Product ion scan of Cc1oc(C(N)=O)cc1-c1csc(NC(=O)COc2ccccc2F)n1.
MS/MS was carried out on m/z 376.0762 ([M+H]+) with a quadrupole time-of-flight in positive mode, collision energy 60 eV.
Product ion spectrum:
    77.0387: 625 [C6H5+]
    95.0293: 761 [C6H4F+]
    97.0449: 662 [C6H6F+]
    109.0112: 482
    111.0268: 499
    123.0139: 196
    124.0218: 333
    125.0404: 288 [C7H6FO+]
    136.0219: 324 [C7H6NS+]
    137.0062: 467
    150.0260: 847
    151.0330: 1000
    163.0334: 388
    163.0505: 210
    164.0404: 269 [C8H8N2S+]
    177.0123: 502
    178.0201: 488
    179.0276: 645 [C8H7N2OS+]
    191.0282: 201
    223.0413: 285
Ion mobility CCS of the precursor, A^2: 191.1
